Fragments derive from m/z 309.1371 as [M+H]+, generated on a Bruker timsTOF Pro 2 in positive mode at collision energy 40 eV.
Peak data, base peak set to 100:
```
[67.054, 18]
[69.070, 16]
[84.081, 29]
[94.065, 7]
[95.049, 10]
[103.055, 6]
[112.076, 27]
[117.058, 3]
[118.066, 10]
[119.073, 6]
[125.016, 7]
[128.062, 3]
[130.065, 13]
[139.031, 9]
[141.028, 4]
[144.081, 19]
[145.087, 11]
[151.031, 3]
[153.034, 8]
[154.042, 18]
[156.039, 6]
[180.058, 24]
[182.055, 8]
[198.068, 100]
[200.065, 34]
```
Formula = C16H21ClN2O2
Smiles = NC1CCCC1C(=O)N1CCOC(c2ccccc2Cl)C1
Name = 2-[2-(2-chlorophenyl)morpholine-4-carbonyl]cyclopentan-1-amine
